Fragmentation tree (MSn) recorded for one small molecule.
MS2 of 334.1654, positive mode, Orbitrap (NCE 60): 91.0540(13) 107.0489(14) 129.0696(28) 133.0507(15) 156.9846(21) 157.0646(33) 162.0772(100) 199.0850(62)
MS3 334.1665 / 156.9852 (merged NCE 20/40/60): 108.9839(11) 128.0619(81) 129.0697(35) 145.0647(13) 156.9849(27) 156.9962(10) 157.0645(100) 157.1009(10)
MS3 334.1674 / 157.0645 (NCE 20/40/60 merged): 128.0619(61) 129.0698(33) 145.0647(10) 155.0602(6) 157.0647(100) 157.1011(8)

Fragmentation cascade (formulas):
C19H20N5O+, minus C8H11N5 gives C11H9O+
Q: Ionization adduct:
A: [M+H]+
Q: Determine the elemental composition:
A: C19H19N5O
Q: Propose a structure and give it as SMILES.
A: Cn1ncc2c(N3CCCC4(C=Cc5ccccc5O4)C3)ncnc21
Q: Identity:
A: 1'-{1-methyl-1H-pyrazolo[3,4-d]pyrimidin-4-yl}spiro[chromene-2,3'-piperidine]
